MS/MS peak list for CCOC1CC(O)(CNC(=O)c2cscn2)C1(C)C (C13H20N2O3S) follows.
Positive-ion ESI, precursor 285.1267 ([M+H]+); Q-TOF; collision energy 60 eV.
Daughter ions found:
dominant: 83.9901, 111.9855
intermediate: 77.0388, 108.0806
minor: 85.9862, 91.0542, 94.0653
